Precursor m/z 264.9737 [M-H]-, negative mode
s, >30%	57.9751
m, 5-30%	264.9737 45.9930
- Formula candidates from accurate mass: C12H7ClO3S (+2.0 ppm), C11H7O4PS (+2.7 ppm), C10H6N2O3S2 (-3.8 ppm); 21 CHNOPSFCl formulas within 5 ppm
- Provide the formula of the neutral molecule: C10H6N2O3S2
- Annotation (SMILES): O=C1NC(=S)SC1=Cc1ccccc1[N+](=O)[O-]
- Instrument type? Orbitrap ID-X
- Which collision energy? NCE 15%
